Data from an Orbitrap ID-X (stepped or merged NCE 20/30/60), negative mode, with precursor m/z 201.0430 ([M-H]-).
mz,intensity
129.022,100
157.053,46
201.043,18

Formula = C8H11ClN2O2
Fragments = 157.053 C7H10ClN2-, 129.022 C5H6ClN2-
Groups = carboxylic acid, pyrazole, aryl chloride
Name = 2-(4-chloro-3,5-dimethyl-1H-pyrazol-1-yl)propanoic acid
Smiles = Cc1nn(C(C)C(=O)O)c(C)c1Cl
